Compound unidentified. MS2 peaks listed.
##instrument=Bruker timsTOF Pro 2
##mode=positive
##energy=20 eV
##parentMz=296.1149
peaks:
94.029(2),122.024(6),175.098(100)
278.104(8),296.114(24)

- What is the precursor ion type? [M+H]+
- MS2 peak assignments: 278.104 C15H12N5O+, 175.098 C9H11N4+, 122.024 C6H4NO2+
- Identify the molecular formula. C15H13N5O2
- How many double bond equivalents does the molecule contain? 12
- Candidate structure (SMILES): Cn1cnc(-c2cccc(NC(=O)c3ncccc3O)c2)n1
